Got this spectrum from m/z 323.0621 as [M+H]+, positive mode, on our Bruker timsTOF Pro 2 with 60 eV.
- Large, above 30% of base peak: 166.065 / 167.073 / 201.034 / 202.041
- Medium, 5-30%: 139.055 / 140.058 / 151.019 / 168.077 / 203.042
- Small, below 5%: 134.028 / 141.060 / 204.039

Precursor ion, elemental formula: C15H16ClN2O2S+
Main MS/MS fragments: 202.041 C12H9ClN+; 167.073 C12H9N+; 166.065 C12H8N+; 139.055 C11H7+
Propose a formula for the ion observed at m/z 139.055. C11H7+
Q: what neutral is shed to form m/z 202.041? C3H7NO2S
What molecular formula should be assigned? C15H15ClN2O2S
Key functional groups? sulfonamide; benzene ring; pyridine; aryl chloride
Structure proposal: O=S1(=O)CCCN1Cc1cccc(-c2ncccc2Cl)c1
